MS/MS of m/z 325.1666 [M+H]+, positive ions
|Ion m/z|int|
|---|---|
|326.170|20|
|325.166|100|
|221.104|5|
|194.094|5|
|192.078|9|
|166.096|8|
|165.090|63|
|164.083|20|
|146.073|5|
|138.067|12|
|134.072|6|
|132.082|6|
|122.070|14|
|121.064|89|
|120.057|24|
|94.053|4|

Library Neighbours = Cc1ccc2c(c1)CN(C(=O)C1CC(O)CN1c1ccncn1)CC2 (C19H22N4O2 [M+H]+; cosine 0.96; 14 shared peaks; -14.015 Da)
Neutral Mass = 324.1586
Candidate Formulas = C18H20N4O2 (+2.2 ppm), C10H21F5N4O2 (+2.6 ppm), C10H24N6O4S (+4.2 ppm), C13H26FN2O4P (-6.5 ppm); 34 CHNOPSFCl formulas within 10 ppm
Formula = C18H20N4O2
Smiles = O=C(C1CC(O)CN1c1ccncn1)N1CCc2ccccc2C1
Instrument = Bruker timsTOF Pro 2
Collision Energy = 40 eV
Ccs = 177.7
